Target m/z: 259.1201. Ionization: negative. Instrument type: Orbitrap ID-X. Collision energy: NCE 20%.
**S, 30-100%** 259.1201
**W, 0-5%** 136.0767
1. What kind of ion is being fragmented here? [M-H]-
2. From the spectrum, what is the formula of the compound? C13H16N4O2
3. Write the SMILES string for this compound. CC(C)c1cc(C(=O)Nc2ccnn2C)cc(=O)[nH]1
